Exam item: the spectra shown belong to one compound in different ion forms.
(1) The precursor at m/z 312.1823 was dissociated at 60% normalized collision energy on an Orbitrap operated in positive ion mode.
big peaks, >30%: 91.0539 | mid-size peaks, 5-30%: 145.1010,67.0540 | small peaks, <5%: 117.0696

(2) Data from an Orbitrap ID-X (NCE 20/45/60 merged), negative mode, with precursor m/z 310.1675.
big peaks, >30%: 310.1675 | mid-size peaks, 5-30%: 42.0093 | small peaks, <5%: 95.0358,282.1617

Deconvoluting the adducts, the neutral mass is 311.1750 from 312.1823 as [M+H]+; 311.1748 from 310.1675 as [M-H]-.
- Proposed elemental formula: C17H21N5O
- MS2 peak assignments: from the [M+H]+ precursor, 145.1010 C11H13+, 91.0539 C7H7+, 67.0540 C5H7+
- SMILES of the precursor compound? O=C(N1CCC(c2nn[nH]n2)C1)C1(c2ccccc2)CCCC1
